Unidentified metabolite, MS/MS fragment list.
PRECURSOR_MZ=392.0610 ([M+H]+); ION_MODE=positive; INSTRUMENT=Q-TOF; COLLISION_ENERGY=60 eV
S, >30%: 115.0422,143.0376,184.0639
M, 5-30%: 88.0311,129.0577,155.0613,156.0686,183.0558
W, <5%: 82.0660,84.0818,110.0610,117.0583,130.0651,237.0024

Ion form [M+H]+; neutral M computed as 392.0610 - 1.0073 = 391.0537.
The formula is C17H18BrN3O3 (+1.5 ppm, RDBE 10).
Fragments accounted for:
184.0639 C11H8N2O+, loss of C6H11BrNO2
183.0558 C11H7N2O+, loss of C6H12BrNO2
156.0686 C10H8N2+, loss of C7H11BrNO3
155.0613 C10H7N2+, loss of C7H12BrNO3
110.0610 C6H8NO+, loss of C11H11BrN2O2
Bond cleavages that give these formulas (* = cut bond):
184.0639 *C(=O)c1cc(C)n(-c2ccc(*)cc2)n1
183.0558 *C(=O)c1cc(C)n(-c2ccc(*)cc2)n1
156.0686 *c1ccc(-n2nc(*)cc2C)cc1
155.0613 *c1ccc(-n2nc(*)cc2C)cc1
Identified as Cc1cc(C(=O)N2CCC(C(=O)O)CC2)nn1-c1ccc(Br)cc1 (molecular formula C17H18BrN3O3).
